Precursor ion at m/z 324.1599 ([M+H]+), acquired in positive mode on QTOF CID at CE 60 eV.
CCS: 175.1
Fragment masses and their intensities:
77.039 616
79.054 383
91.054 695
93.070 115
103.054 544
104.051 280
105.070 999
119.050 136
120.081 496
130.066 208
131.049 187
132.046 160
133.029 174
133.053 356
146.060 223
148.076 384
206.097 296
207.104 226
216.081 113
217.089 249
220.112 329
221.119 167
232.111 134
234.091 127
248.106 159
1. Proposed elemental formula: C20H21NO3
2. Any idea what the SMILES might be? CCN(C(=O)C1Cc2ccccc2C(=O)O1)c1cc(C)ccc1C
